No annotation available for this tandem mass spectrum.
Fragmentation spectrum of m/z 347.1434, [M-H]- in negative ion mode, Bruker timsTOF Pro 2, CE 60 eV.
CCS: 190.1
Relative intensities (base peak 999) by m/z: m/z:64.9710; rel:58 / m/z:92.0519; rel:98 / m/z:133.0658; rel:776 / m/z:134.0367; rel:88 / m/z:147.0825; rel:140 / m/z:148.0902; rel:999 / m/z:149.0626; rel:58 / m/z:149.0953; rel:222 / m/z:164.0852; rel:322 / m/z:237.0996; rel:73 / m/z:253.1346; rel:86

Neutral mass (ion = [M-H]-): 347.1434 + 1.0073 = 348.1507 Da.
Taking C18H24N2O3S from the 66 candidates at 10 ppm (-0.3 ppm error, RDBE 8).
Key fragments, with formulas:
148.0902 C10H12O-, loss of C8H11N2O2S
147.0825 C10H11O-, loss of C8H12N2O2S
133.0658 C9H9O-, loss of C9H14N2O2S
92.0519 C6H6N-, loss of C12H17NO3S
64.9710 HO2S-, loss of C18H22N2O
Substructure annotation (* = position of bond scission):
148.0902 *Oc1cc(C)c(C(C)C)cc1*
147.0825 *Oc1cc(C)c(C(C)C)cc1*
133.0658 *c1cc(*)c(OCC)cc1C
92.0519 *Cc1ccncc1
Correct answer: CCOc1cc(C)c(C(C)C)cc1S(=O)(=O)NCc1ccncc1 with formula C18H24N2O3S
